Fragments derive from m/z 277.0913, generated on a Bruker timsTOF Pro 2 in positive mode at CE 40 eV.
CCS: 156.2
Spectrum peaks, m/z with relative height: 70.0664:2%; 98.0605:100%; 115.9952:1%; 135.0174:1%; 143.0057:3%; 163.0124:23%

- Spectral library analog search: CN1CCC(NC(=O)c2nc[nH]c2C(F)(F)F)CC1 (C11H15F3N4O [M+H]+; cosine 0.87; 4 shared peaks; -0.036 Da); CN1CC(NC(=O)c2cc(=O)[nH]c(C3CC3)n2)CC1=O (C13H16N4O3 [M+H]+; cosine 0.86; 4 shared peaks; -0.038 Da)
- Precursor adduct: [M+H]+
- Elemental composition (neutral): C10H11F3N4O2
- Precursor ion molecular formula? C10H12F3N4O2+
- Is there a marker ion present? 70.0664 = pyrrolinium (proline/pyrrolidine immonium)
- Connectivity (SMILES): CN1CC(NC(=O)c2nc[nH]c2C(F)(F)F)CC1=O
